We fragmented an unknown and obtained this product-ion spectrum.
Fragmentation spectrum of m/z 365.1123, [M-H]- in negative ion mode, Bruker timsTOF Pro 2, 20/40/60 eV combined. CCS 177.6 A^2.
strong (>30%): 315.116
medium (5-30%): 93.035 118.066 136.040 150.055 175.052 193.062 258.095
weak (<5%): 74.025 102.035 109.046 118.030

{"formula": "C18H17F3N2O3", "smiles": "O=C(CNC(=O)c1ccccc1OC(F)F)NCCc1ccccc1F", "name": "2-{[2-(difluoromethoxy)phenyl]formamido}-N-[2-(2-fluorophenyl)ethyl]acetamide"}
